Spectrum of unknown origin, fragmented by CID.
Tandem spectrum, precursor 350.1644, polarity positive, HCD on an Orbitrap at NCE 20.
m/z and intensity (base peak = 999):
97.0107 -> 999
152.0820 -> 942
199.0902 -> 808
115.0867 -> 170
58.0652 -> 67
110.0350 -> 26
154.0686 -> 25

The [M+H]+ assignment implies a neutral mass of 350.1644 - 1.0073 = 349.1571 Da.
Q: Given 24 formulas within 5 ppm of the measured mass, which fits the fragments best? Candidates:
C16H23N5O2S -0.4 ppm, 100%
C11H24ClN9S +2.1 ppm, 94%
C13H24FN5O3S -3.6 ppm, 100%
Tie-break: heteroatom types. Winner C16H23N5O2S (-0.4 ppm, RDBE 8); runner-up C13H24FN5O3S needs more element kinds.
Top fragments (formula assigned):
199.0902 C9H15N2OS+, loss of C7H9N3O
152.0820 C7H10N3O+, loss of C9H14N2OS
115.0867 C5H11N2O+, loss of C11H13N3OS
97.0107 C5H5S+, loss of C11H19N5O2
58.0652 C3H8N+, loss of C13H16N4O2S
Fragment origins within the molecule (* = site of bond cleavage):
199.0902 *NC(CC)C(=O)NCc1cccs1
152.0820 *C(=O)Nc1ccnn1CCC
115.0867 *CNC(=O)C(CC)N*
97.0107 *Cc1cccs1
ID: O=C(Nc1ccnn1CCC)NC(CC)C(=O)NCc1cccs1  FORMULA: C16H23N5O2S
